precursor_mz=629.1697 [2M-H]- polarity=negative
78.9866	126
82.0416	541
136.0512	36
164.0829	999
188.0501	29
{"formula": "C12H17N3O5S", "fragments": "164.0829 C8H10N3O-; 136.0512 C6H6N3O-; 82.0416 C3H4N3-; 78.9866 CH3O2S-", "name": "1-{[1-(2-methanesulfonylethyl)-1H-pyrazol-3-yl]carbamoyl}cyclobutane-1-carboxylic acid", "smiles": "CS(=O)(=O)CCn1ccc(NC(=O)C2(C(=O)O)CCC2)n1", "instrument": "Bruker timsTOF Pro 2", "collision_energy": "60 eV", "ccs": "231.8"}
